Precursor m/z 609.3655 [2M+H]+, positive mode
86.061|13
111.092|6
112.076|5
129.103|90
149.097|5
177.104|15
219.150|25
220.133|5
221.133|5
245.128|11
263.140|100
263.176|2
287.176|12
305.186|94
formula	C17H24N2O3
name	7-methyl-1-{2-[3-(propan-2-yloxy)phenyl]acetyl}-1,4-diazepan-5-one
smiles	CC(C)Oc1cccc(CC(=O)N2CCNC(=O)CC2C)c1
instrument	Bruker timsTOF Pro 2
collision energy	40 eV
ccs	241.4
